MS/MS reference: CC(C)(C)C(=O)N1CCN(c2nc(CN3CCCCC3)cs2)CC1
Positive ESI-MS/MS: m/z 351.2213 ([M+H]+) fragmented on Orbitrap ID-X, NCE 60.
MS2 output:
57.0698 = 1.00 <C4H9+>
80.0493 = 0.04 <C5H6N+>
83.0489 = 0.04 <C5H7O+>
84.0806 = 0.04 <C5H10N+>
98.0598 = 0.04 <C5H8NO+>
122.0710 = 0.04
126.0245 = 0.08 <C5H6N2S+>
128.1069 = 0.06 <C7H14NO+>
139.0323 = 0.17 <C6H7N2S+>
140.0400 = 0.04 <C6H8N2S+>
148.0868 = 0.17
149.0946 = 0.06
154.1224 = 0.39 <C9H16NO+>
182.0746 = 0.15 <C8H12N3S+>
210.0696 = 0.05 <C9H12N3OS+>
266.1320 = 0.73 <C13H20N3OS+>
